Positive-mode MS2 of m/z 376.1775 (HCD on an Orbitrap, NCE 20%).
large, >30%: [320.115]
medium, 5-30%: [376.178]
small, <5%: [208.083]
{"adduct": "[M+H]+", "candidate_formulas": "C18H22FN5O3 (-1.2 ppm), C21H21N5O2 (+1.9 ppm), C13H31ClFN5S2 (+2.3 ppm), C15H31F2NO3S2 (-3.0 ppm), C21H29NOS2 (+3.1 ppm); 36 CHNOPSFCl formulas within 5 ppm", "formula": "C18H22FN5O3", "fragments": "320.115 C14H15FN5O3+; 208.083 C8H10N5O2+", "smiles": "CC(C)(C)n1ncc2c(=O)[nH]c(NCC(O)COc3ccc(F)cc3)nc21"}
